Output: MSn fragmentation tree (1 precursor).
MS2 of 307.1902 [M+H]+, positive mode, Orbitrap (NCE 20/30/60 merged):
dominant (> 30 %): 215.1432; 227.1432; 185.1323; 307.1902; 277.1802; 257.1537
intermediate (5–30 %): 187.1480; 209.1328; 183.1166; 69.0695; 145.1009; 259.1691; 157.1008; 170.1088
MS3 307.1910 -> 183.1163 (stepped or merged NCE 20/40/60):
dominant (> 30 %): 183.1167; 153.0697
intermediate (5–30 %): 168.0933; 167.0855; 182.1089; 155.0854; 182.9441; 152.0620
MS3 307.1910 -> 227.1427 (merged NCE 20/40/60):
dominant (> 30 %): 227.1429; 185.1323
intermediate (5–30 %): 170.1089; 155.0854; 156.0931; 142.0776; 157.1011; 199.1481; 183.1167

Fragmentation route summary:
C18H27O4+ -(C4H12O4)-> C14H15+
C18H27O4+ -(C2H8O3)-> C16H19O+
Q: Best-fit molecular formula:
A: C18H26O4
Q: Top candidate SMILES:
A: COC(=O)CCC1(C)C(C)=CC(=O)C23COCC2CCCC13
